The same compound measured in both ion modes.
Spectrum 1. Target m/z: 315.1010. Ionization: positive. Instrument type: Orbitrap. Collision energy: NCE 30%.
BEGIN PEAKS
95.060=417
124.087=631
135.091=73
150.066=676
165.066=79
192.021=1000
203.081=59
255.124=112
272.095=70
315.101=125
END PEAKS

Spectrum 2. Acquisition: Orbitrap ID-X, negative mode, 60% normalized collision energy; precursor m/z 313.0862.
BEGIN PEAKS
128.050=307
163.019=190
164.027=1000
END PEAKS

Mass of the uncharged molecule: 314.0937 from 315.1010 as [M+H]+, 314.0935 from 313.0862 as [M-H]-.
{"formula": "C16H15ClN4O", "fragments": "from the [M-H]- precursor, 164.027 C9H7ClN-, 128.050 C9H6N-", "smiles": "Cc1cc(Cl)cc2cc(C(=O)N3Cc4cnn(C)c4C3)[nH]c12"}
